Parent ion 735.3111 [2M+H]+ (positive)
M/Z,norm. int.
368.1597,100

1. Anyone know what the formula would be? C18H20F3N3O2
2. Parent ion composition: C36H41F6N6O4+
3. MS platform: Bruker timsTOF Pro 2
4. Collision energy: 20 eV
5. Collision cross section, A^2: 249.6
